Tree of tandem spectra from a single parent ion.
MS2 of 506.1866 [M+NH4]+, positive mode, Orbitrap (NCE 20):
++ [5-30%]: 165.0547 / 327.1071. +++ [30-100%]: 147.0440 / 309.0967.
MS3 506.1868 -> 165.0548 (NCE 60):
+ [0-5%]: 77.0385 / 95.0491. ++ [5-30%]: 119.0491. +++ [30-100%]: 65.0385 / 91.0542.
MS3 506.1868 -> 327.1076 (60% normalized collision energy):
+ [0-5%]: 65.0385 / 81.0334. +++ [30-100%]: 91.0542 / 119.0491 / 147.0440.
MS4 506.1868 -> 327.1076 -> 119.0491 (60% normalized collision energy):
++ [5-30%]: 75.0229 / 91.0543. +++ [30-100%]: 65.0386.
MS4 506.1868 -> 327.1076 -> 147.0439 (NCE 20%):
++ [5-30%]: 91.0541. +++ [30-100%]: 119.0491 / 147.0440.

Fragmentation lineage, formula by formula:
C21H32NO13+ -(C12H23NO10)-> C9H9O3+
C21H32NO13+ -(C6H13NO5)-> C15H19O8+ -(C7H12O7)-> C8H7O+
C21H32NO13+ -(C6H13NO5)-> C15H19O8+ -(C6H12O6)-> C9H7O2+
From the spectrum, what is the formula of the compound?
C21H28O13
Suggested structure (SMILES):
O=C(C=Cc1ccc(O)cc1)OCC1OC(OC2(CO)OC(CO)C(O)C2O)C(O)C(O)C1O
Molecule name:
alpha-D-Glucopyranoside, beta-L-fructofuranosyl 6-O-[(2E)-3-(4-hydroxyphenyl)-1-oxo-2-propen-1-yl]-
